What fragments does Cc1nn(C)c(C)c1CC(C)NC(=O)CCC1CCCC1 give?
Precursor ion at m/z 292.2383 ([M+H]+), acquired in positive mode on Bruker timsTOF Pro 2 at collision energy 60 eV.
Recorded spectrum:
m/z | 68.0498 | 77.0390 | 79.0544 | 80.0499 | 82.0654 | 91.0547 | 94.0654 | 95.0715 | 108.0809 | 109.0765 | 111.0921 | 121.0764 | 123.0921 | 135.0921 | 136.0998 | 151.1236
Height | 7 | 14 | 19 | 16 | 42 | 8 | 59 | 43 | 11 | 60 | 31 | 22 | 100 | 26 | 26 | 79
CCS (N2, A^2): 174.4
